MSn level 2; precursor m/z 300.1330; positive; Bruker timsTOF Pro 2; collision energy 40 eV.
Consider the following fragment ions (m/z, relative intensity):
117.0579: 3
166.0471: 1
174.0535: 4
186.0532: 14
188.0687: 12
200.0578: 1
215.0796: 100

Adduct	[M+H]+
Formula	C14H16F3N3O
Precursor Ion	C14H17F3N3O+
Smiles	c12ncc(C(F)(F)F)cc1CN(CC(=O)NCC=C)CC2
